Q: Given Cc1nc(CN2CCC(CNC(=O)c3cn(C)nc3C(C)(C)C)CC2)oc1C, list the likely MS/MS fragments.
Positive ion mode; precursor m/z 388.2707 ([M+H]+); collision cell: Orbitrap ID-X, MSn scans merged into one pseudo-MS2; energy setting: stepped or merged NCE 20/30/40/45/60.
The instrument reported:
strong (>30%): 123.0553 [C6H7N2O+] 165.1023 [C9H13N2O+]
medium (5-30%): 79.0542 [C6H7+] 80.0495 [C5H6N+] 106.0651 [C7H8N+] 121.0760 [C7H9N2+] 122.0838 [C7H10N2+] 291.2182 [C16H27N4O+]
